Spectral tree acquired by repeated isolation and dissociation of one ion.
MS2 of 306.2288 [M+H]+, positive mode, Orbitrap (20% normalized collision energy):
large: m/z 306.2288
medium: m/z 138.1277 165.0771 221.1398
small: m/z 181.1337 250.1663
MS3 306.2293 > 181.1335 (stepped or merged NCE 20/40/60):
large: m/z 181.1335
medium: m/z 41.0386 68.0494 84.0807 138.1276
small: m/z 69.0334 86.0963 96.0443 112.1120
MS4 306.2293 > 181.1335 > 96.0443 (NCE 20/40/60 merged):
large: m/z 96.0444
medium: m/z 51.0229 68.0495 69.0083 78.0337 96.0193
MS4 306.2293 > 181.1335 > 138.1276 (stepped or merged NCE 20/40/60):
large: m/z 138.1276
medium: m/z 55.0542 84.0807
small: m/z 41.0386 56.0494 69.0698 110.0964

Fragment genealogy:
C16H28N5O+ -(C6H11N3)-> C10H17N2O+ -(C5H11N)-> C5H6NO+
C16H28N5O+ -(C6H11N3)-> C10H17N2O+ -(CHNO)-> C9H16N+
Q: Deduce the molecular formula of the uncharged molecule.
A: C16H27N5O
Q: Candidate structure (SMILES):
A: CC(C)(C)n1cnc(C(=O)NC2CC(N3CCCCC3)C2)n1
